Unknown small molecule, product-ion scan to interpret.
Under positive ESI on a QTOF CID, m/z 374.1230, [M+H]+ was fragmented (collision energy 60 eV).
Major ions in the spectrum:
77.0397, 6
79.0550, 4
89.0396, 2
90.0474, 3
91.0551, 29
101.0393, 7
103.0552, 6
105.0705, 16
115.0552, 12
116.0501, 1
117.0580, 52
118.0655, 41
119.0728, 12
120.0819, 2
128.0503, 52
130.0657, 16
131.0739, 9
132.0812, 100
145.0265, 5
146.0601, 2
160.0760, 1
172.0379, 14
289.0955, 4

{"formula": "C18H14F3N5O", "smiles": "n1nn(CC(=O)N2CCc3ccccc32)nc1-c1cccc(C(F)(F)F)c1", "name": "1-(2,3-dihydro-1H-indol-1-yl)-2-{5-[3-(trifluoromethyl)phenyl]-2H-1,2,3,4-tetrazol-2-yl}ethan-1-one"}
